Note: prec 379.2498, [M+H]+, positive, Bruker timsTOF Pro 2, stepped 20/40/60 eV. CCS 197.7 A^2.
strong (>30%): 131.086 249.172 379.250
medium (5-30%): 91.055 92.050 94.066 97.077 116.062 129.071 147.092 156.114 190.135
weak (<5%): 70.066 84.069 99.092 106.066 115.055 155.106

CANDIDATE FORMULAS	C23H30N4O (+1.5 ppm), C22H35ClN2O (-3.4 ppm), C17H35ClN4O3 (+7.3 ppm), C20H40ClO2P (-7.7 ppm); 29 CHNOPSFCl formulas within 10 ppm
FORMULA	C23H30N4O
DIAGNOSTIC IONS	91.055 = benzyl/tropylium
SMILES	c1(CN2CCN(CC(=O)N(C)C3CCCc4ccccc43)CC2)cccnc1
